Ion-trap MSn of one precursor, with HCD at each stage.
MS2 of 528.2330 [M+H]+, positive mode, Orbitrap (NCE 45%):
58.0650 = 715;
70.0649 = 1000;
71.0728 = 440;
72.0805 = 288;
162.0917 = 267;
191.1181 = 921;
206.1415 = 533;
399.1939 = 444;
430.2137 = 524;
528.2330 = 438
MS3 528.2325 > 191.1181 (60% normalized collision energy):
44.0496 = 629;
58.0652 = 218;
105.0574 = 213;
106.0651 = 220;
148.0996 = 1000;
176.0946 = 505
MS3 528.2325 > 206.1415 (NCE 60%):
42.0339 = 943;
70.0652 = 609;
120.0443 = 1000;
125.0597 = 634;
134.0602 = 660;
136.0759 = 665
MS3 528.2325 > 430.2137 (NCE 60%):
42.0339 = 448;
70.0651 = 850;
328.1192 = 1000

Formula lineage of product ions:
C26H29F3N7O2+ -(C15H14F3N5O)-> C11H15N2O+
Formula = C26H28F3N7O2
Smiles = COc1cc(N2CCN(C)CC2)ccc1Nc1ncc2c(n1)N(C)c1ccccc1C(=O)N2CC(F)(F)F
Name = DCLK1-IN-1
